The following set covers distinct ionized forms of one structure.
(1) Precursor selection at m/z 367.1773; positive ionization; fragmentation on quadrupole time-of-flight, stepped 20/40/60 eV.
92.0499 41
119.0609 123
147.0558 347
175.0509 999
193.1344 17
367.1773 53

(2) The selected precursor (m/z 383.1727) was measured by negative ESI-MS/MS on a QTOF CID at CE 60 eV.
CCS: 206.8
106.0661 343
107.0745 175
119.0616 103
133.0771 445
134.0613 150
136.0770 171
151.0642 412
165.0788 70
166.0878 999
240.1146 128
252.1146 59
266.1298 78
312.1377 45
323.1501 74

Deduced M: 384.1806 from 367.1773 as [M+H-H2O]+, 384.1800 from 383.1727 as [M-H]-.
Q: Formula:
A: C20H24N4O4
Q: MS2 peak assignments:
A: from the [M-H]- precursor, 166.0878 C9H12NO2-, 136.0770 C8H10NO-, 133.0771 C8H9N2-, 107.0745 C7H9N-, 106.0661 C7H8N-
Q: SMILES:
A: CCc1[nH]c(C(=O)Nc2cccc(N3CCCNC3=O)c2)c(C)c1C(=O)OC
